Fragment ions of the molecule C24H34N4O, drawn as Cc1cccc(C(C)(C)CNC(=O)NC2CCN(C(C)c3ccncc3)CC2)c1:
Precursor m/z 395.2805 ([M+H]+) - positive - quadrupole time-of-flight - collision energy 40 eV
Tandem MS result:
mass/charge | intensity
--- | ---
84.082 | 16
105.070 | 8
106.066 | 100
127.087 | 19
153.103 | 5
189.139 | 66
190.138 | 8
232.145 | 61
CCS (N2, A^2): 199.7
